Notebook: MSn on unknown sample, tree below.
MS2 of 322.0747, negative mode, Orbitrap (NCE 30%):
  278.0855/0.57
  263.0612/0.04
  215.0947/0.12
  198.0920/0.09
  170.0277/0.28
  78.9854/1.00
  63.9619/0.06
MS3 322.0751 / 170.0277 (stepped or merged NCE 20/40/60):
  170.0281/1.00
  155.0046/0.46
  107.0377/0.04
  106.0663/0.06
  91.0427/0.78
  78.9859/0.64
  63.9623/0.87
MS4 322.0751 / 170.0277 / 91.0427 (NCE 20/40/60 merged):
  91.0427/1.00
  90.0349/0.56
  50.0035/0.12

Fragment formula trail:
C15H16NO5S-, minus C8H8O3 gives C7H8NO2S-, minus CH3O2S gives C6H5N-
{"adduct": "[M-H]-", "formula": "C15H17NO5S", "smiles": "CS(=O)(=O)c1cc(NC(=O)CC2C=CCC2)cc(C(=O)O)c1"}
